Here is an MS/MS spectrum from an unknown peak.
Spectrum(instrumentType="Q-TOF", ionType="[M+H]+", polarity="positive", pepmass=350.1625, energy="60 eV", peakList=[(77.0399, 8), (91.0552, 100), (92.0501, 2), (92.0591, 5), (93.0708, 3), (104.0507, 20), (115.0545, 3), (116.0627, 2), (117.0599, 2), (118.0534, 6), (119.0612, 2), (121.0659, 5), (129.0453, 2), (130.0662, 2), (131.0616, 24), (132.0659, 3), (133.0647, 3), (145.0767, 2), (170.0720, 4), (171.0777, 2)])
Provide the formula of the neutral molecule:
C19H19N5O2
Inferred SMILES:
Cc1ccccc1OCC(=O)Nc1ccccc1-c1nnnn1C1CC1
